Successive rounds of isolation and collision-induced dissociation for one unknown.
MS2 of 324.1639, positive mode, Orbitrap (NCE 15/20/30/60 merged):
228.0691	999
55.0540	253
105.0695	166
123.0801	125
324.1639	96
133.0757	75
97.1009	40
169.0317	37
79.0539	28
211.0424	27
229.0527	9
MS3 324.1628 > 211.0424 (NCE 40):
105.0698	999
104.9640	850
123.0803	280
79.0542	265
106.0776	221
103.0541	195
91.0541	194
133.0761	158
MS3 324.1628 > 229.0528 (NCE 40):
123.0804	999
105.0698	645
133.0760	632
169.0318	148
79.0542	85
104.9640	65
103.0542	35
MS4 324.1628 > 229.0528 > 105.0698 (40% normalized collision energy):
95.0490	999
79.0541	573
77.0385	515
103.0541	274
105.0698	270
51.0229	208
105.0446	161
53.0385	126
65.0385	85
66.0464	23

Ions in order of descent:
C17H26NO3S+ -(C7H15N)-> C10H11O3S+
Question: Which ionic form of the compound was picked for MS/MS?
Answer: [M+H]+
Question: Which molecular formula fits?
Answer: C17H25NO3S
Question: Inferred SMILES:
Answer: Cc1ccc(S(=O)(=O)CC(=O)NC2CCCCCC2)cc1C
